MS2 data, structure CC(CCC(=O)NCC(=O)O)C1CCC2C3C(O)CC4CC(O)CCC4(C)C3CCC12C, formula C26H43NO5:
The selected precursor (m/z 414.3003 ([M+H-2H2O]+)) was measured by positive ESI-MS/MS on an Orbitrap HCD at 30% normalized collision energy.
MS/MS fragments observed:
76.039 50%
119.085 100%
158.081 30%
175.148 17%
201.164 32%
215.180 26%
339.269 16%
